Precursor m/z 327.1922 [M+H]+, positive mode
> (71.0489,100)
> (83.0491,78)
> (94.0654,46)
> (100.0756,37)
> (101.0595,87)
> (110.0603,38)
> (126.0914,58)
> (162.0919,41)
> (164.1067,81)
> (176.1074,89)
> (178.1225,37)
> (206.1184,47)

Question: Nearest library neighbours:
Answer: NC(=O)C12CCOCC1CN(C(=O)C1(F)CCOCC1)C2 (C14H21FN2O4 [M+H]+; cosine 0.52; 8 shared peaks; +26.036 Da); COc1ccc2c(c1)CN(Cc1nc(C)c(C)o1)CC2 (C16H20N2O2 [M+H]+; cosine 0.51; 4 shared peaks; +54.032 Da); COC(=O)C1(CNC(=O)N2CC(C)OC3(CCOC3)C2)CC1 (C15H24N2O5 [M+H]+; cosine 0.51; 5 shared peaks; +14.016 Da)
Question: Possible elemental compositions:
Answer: C16H26N2O5 (+2.3 ppm), C14H23FN6O2 (-5.3 ppm), C10H27N6O4P (+5.5 ppm), C17H27FN2OS (+6.5 ppm), C19H28F2S (-9.4 ppm); 31 CHNOPSFCl formulas within 10 ppm
Question: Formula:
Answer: C16H26N2O5
Question: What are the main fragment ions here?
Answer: 206.1184 C12H16NO2+, 176.1074 C11H14NO+, 164.1067 C10H14NO+, 126.0914 C7H12NO+, 101.0595 C5H9O2+, 94.0654 C6H8N+, 83.0491 C5H7O+, 71.0489 C4H7O+
Question: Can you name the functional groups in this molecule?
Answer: amide; pyrrolidine
Question: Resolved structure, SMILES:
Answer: CCOC1(C(=O)N2CC3COCCC3(C(N)=O)C2)CCOCC1
Question: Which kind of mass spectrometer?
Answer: Bruker timsTOF Pro 2
Question: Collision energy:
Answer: 60 eV
Question: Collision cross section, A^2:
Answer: 171.3
